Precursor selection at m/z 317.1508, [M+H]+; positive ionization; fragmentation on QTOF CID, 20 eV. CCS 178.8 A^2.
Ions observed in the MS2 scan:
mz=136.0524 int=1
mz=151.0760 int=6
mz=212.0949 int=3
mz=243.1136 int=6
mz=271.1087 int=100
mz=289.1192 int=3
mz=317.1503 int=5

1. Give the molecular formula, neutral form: C17H20N2O4
2. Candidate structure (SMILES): CCOC(=O)c1ccc(NCc2cccc(OC)c2OC)cn1
